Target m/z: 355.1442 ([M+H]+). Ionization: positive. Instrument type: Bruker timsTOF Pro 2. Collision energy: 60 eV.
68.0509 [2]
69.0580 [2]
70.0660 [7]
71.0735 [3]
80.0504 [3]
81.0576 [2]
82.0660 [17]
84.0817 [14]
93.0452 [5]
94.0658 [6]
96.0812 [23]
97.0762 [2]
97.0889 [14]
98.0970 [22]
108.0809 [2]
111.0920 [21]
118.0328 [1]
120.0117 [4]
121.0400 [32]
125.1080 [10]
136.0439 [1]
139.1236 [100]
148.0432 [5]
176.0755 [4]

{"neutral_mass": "354.1362", "formula": "C15H22N4O4S", "fragments": "139.1236 C8H15N2+, 121.0400 C6H5N2O+, 98.0970 C6H12N+, 96.0812 C6H10N+, 82.0660 C5H8N+", "smiles": "CCN(C1CCN(Cc2nc(-c3ccco3)no2)CC1)S(C)(=O)=O"}
